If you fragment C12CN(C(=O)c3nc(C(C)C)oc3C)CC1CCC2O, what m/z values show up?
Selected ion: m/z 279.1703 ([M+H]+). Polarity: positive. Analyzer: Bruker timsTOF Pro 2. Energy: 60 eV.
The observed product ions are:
- +++ (over 30%): 68.014 [C3H2NO+]	82.066 [C5H8N+]	110.024 [C5H4NO2+]	110.061 [C6H8NO+]	124.076 [C7H10NO+]	152.071 [C8H10NO2+]
- ++ (5 to 30%): 81.070 [C6H9+]	96.081 [C6H10N+]
